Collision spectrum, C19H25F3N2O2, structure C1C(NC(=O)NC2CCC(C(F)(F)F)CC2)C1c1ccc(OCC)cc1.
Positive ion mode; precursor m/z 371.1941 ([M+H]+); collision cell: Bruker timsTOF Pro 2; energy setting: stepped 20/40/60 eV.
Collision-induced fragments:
strong (>30%): 133.066 178.123
medium (5-30%): 105.070 107.050 134.064 135.080 [C9H11O+] 161.097
weak (<5%): 77.039 [C6H5+] 79.055 103.055 115.055 [C9H7+] 149.087 150.092 163.100
